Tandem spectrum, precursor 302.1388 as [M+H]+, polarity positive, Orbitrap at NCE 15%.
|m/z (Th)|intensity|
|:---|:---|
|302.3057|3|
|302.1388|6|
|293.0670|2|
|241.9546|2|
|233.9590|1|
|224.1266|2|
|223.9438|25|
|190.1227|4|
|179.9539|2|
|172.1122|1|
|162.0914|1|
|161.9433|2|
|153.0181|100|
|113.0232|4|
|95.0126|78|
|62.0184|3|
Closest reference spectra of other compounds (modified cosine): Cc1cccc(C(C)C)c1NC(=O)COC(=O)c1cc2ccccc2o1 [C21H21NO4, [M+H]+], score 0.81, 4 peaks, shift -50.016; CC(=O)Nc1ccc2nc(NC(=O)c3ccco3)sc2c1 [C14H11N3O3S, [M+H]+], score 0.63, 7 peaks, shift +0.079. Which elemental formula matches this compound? C17H19NO4. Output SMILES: CCc1cccc(CC)c1NC(=O)COC(=O)c1ccco1. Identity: 2-(2,6-diethylanilino)-2-oxoethyl 2-furoate.
